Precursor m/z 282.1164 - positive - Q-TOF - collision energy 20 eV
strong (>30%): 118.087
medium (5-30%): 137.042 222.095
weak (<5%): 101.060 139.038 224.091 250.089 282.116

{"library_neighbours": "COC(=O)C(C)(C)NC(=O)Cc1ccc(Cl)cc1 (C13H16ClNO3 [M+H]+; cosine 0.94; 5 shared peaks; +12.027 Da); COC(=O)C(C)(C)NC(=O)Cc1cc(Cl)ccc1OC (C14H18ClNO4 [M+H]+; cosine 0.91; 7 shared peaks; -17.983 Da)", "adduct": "[M+H]+", "formula": "C14H19NO3S", "groups": "ester, amide, methoxy, thioether, benzene ring", "smiles": "COC(=O)C(C)(C)NC(=O)CSc1ccc(C)cc1"}
